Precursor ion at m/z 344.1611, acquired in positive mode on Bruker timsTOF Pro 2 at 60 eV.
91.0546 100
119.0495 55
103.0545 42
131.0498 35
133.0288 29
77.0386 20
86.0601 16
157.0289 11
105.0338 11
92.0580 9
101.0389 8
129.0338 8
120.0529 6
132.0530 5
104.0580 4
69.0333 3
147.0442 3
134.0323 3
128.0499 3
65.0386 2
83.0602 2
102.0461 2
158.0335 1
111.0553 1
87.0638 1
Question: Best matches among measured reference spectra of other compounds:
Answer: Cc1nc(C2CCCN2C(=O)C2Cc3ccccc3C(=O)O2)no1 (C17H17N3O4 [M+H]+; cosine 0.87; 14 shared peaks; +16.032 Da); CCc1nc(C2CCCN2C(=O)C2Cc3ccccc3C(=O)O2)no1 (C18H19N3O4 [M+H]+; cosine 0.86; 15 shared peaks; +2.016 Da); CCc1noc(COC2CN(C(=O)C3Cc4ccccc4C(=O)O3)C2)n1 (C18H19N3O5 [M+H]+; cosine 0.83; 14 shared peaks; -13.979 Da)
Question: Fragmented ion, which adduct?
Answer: [M+H]+
Question: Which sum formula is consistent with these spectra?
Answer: C18H21N3O4
Question: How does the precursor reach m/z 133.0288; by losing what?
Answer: C10H17N3O2
Question: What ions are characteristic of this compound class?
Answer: 105.0338 = benzoyl; 91.0546 = benzyl/tropylium; 77.0386 = phenyl
Question: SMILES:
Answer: C(=O)(NCCCc1nc(C(C)C)no1)C1Cc2ccccc2C(=O)O1
